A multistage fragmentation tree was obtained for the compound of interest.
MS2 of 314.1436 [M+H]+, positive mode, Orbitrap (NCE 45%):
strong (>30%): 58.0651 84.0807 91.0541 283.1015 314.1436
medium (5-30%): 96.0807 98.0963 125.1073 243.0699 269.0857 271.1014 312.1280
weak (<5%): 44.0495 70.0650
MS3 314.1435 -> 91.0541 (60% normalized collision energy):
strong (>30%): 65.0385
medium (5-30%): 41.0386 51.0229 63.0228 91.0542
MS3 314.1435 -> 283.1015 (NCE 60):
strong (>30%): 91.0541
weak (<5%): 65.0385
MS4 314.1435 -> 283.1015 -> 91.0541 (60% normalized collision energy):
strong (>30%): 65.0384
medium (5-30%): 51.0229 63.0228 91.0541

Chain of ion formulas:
C16H20N5S+ -(C9H13N5S)-> C7H7+
C16H20N5S+ -(CH5N)-> C15H15N4S+ -(C8H8N4S)-> C7H7+
FORMULA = C16H19N5S
SMILES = CN1CCCC(c2nnc3sc(Cc4ccccc4)nn23)C1
